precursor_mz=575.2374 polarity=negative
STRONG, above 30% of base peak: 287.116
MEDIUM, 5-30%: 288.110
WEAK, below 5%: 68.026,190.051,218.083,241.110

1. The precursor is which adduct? [2M-H]-
2. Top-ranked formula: C14H16N4O3
3. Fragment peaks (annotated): 287.116 C14H15N4O3-; 190.051 C10H8NO3-
4. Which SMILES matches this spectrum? CC(C(=O)Nc1cccc(CCC(=O)O)c1)n1cncn1
5. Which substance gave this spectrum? 3-{3-[2-(1H-1,2,4-triazol-1-yl)propanamido]phenyl}propanoic acid
6. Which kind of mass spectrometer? Bruker timsTOF Pro 2
7. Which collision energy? 20/40/60 eV combined
8. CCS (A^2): 224.1
